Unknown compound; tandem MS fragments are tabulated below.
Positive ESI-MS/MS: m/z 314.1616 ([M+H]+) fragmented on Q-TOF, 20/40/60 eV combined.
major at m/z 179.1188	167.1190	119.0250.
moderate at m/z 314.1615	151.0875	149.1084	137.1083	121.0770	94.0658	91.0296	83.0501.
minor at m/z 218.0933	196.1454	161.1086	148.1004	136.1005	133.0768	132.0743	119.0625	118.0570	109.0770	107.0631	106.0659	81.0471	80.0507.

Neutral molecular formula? C16H19N5O2. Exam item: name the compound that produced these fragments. 5-cyano-N-{[(2R,3S)-2-(1-ethyl-1H-pyrazol-5-yl)oxolan-3-yl]methyl}-1H-pyrrole-3-carboxamide. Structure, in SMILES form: CCn1nccc1C1OCCC1CNC(=O)c1c[nH]c(C#N)c1.
